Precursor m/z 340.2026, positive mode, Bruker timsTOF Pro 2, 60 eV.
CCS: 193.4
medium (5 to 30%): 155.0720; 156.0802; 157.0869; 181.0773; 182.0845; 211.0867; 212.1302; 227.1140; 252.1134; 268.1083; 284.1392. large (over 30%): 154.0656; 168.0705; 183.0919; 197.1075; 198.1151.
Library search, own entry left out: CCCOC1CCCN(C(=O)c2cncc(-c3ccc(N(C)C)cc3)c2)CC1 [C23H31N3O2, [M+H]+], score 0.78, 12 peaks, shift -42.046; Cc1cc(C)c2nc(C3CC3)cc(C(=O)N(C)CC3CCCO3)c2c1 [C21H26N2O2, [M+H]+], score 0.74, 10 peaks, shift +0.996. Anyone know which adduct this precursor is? [M+H]+. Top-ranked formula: C20H25N3O2. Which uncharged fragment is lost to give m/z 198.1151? C7H12NO2. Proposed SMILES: C1OCCN(C(=O)c2cncc(-c3ccc(N(C)C)cc3)c2)C1(C)C.
